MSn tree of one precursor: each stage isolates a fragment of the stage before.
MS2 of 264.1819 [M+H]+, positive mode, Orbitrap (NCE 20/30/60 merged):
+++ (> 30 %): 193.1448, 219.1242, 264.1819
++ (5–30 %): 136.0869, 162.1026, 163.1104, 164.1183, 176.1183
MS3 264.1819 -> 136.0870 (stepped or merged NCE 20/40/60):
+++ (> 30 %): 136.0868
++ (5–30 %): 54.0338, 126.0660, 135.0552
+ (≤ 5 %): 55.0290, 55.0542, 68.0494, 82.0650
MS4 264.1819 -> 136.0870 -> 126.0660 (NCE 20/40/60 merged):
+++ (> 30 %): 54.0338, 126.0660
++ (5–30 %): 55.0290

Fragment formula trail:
C13H22N5O+ -(C6H12N2O)-> C7H10N3+
{"formula": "C13H21N5O", "smiles": "CCNC(=O)N1CCCC(c2nnc3n2CCC3)C1"}
